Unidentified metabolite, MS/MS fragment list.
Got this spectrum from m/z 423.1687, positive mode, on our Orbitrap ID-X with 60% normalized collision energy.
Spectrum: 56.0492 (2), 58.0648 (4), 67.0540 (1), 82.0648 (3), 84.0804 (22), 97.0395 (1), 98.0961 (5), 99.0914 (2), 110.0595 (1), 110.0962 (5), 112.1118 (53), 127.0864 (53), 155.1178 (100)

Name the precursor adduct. [M+H]+. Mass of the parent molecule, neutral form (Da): 422.1624. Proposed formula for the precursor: C19H27N4O5S+. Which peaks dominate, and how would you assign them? 155.1178 C8H15N2O+, 127.0864 C6H11N2O+, 112.1118 C7H14N+. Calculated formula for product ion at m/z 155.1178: C8H15N2O+. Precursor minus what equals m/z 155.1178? C11H12N2O4S. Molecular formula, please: C19H26N4O5S. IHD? 9. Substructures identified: amide, methoxy, tertiary amine, benzene ring, pyrrolidine. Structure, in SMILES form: CCN1CCCC1CNC(=O)c1nc(CCS(=O)(=O)c2ccc(OC)cc2)no1. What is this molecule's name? N-[(1-ETHYLPYRROLIDIN-2-YL)METHYL]-3-[2-(4-METHOXYBENZENESULFONYL)ETHYL]-1,2,4-OXADIAZOLE-5-CARBOXAMIDE.
